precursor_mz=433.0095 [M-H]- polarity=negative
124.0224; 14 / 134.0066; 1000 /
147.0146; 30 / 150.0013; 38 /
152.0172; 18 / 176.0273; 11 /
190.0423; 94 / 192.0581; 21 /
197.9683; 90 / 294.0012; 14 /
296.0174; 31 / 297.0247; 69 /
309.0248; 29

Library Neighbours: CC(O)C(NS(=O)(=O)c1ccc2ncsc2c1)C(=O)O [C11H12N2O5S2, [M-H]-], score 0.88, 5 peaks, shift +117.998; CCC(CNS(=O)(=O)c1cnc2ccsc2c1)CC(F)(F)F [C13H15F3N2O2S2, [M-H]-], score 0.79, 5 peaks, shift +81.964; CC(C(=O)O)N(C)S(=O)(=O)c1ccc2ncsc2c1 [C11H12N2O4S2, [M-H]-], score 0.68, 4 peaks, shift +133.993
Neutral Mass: 434.0162
Candidate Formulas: C21H10ClF3O5 (-0.3 ppm), C19H15ClN2O4S2 (+1.4 ppm), C25H10N2O2S2 (-3.7 ppm); 182 CHNOPSFCl formulas within 5 ppm
Formula: C19H15ClN2O4S2
Fragments: 197.9683 C7H4NO2S2-; 190.0423 C11H9ClN-; 134.0066 C7H4NS-
Rdbe: 13
Class: Organoheterocyclic compounds > Benzothiazoles
Smiles: O=C(O)CCCc1cc2cc(Cl)ccc2n1S(=O)(=O)c1ccc2ncsc2c1
Name: Lanifibranor
Instrument: Orbitrap ID-X
Collision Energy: NCE 60
